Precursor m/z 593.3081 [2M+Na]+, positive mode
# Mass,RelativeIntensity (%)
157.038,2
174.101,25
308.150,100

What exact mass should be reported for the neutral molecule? 285.1590
Give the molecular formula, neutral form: C15H19N5O
Identify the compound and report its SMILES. Cn1ccnc1C1CCN(C(=O)NCc2ccccn2)C1
Instrument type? Bruker timsTOF Pro 2
Collision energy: 20/40/60 eV combined
Collision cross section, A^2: 228.7
